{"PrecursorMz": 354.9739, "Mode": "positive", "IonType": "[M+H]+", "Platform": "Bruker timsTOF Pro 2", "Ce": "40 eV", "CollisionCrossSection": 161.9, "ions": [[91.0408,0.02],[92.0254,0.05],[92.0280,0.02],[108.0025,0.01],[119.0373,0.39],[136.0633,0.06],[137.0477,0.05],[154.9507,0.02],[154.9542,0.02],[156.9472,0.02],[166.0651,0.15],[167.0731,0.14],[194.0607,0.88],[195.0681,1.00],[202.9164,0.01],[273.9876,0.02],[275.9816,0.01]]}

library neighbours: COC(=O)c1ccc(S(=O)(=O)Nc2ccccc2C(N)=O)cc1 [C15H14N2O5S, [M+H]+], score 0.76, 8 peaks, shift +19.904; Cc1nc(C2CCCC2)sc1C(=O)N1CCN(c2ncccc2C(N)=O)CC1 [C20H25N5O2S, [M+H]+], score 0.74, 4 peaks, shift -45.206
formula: C13H11BrN2O3S
precursor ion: C13H12BrN2O3S+
fragments: 136.0633 C7H8N2O+; 119.0373 C7H5NO+
smiles: NC(=O)c1ccccc1NS(=O)(=O)c1ccccc1Br
